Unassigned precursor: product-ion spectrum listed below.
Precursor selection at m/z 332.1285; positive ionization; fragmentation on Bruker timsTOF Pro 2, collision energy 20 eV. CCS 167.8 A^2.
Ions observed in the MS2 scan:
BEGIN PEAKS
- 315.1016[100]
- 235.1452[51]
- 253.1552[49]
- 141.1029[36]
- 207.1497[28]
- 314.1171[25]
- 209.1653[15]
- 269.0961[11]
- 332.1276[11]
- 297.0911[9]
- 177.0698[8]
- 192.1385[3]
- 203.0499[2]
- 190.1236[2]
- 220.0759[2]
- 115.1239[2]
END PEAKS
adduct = [M+H]+
precursor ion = C13H22N3O5S+
fragments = 315.1016 C13H19N2O5S+; 253.1552 C13H21N2O3+; 235.1452 C13H19N2O2+
formula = C13H21N3O5S
rdbe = 5
smiles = NS(=O)(=O)NCC1CCCN(C(=O)C2(C(=O)O)CC=CC2)C1
